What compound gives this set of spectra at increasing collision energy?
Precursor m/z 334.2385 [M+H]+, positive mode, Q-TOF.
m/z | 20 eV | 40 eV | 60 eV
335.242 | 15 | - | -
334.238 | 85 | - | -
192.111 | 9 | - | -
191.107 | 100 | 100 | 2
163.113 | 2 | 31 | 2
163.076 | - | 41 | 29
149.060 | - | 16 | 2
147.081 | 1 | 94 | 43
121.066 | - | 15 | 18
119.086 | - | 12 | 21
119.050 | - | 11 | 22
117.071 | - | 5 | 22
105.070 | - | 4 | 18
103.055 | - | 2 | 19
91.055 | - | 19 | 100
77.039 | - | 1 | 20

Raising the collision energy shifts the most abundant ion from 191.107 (C12H15O2+) to 91.055 (C7H7+).
Fragments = 191.107 C12H15O2+; 163.113 C11H15O+; 163.076 C10H11O2+; 149.060 C9H9O2+; 147.081 C10H11O+; 121.066 C8H9O+; 119.086 C9H11+; 119.050 C8H7O+
Formula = C20H31NO3
Smiles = CCOc1cc2c(cc1CN1CCC(CC)(CO)CC1)OC(C)C2
Name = {1-[(5-ethoxy-2-methyl-2,3-dihydro-1-benzofuran-6-yl)methyl]-4-ethylpiperidin-4-yl}methanol
